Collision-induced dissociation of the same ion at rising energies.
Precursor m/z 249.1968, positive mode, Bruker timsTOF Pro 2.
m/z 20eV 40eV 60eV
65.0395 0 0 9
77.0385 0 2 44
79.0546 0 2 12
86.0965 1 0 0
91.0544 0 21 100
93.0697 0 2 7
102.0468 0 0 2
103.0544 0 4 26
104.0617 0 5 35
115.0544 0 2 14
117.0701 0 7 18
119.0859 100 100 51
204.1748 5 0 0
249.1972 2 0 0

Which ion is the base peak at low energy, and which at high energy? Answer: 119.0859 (C9H11+) and 91.0544 (C7H7+), respectively.
Adduct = [M+H]+
Formula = C15H24N2O
Smiles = Cc1ccc(CNC(C)(C(N)=O)C(C)C)cc1C
